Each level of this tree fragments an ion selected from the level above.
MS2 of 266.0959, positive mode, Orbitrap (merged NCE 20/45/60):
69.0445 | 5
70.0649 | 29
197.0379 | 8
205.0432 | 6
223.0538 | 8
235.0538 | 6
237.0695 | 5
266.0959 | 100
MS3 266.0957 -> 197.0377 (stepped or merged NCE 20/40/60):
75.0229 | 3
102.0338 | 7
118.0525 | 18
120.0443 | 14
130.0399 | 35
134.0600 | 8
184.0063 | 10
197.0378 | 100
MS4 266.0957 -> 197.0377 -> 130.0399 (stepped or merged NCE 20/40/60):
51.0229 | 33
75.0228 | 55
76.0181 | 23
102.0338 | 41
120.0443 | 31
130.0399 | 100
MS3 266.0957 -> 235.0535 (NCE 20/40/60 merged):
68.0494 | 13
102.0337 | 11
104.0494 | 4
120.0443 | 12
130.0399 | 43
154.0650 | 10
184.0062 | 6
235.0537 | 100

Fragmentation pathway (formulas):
C12H16N3O2S+ -(C4H7N)-> C8H9N2O2S+
C12H16N3O2S+ -(CH5N)-> C11H11N2O2S+
{"adduct": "[M+H]+", "formula": "C12H15N3O2S", "smiles": "CN(C1=NS(=O)(=O)c2ccccc21)C1CCNC1"}
